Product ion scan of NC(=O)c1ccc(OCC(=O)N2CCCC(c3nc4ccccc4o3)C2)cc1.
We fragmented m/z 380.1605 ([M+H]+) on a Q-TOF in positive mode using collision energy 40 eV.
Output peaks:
m/z 363.135  0.02, 243.113  1.00, 215.118  0.11, 201.103  0.10, 200.071  0.10, 186.092  0.45, 185.084  0.02, 174.092  0.04, 172.076  0.09, 160.077  0.03, 146.061  0.15, 121.029  0.04
Collision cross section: 177.7
